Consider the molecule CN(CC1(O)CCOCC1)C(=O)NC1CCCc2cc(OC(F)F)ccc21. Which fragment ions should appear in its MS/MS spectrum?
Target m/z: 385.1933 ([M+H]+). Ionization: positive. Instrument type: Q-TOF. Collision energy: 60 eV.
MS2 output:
<Mz>97.065 109.045 128.063 128.108 129.071 147.081 149.077 197.078</Mz>
<h>0.23 0.10 0.16 0.10 0.40 1.00 0.15 0.63</h>
<label>"C6H9O+" "" "" "C7H14NO+" "" "" "" "C11H11F2O+"</label>
CCS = 195.2
